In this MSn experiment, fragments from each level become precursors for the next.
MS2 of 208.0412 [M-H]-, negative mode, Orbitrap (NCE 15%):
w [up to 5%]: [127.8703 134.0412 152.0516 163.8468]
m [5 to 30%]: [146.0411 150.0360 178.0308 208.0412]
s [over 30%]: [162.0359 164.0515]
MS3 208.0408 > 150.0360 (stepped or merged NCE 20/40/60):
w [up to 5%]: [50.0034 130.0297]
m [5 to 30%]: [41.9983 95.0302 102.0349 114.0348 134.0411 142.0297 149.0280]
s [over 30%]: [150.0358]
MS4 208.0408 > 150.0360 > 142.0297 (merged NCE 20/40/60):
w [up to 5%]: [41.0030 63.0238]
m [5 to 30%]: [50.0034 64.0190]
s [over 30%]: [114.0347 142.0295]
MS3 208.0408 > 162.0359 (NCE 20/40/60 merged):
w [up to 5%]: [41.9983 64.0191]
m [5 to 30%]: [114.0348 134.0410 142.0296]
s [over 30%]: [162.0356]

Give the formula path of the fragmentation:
C10H7FNO3- -(C2H2O2)-> C8H5FNO-
C10H7FNO3- -(CH2O2)-> C9H5FNO-
{"formula": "C10H8FNO3", "smiles": "O=C1CC(C(=O)O)c2ccc(F)cc2N1"}
